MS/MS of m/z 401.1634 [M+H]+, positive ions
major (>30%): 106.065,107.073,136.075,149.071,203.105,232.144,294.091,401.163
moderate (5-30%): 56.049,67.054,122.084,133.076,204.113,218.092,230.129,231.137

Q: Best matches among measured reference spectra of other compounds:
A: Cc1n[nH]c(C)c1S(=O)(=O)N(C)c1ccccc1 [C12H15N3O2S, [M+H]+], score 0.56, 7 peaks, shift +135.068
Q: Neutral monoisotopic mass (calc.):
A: 400.1569
Q: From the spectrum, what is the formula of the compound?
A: C20H24N4O3S
Q: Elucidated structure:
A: Cc1ccc(NS(=O)(=O)c2c(-c3nc(C4CCC4)no3)c(C)n(C)c2C)cc1
Q: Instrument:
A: Orbitrap ID-X, MSn scans merged into one pseudo-MS2
Q: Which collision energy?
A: merged NCE 20/30/40/60
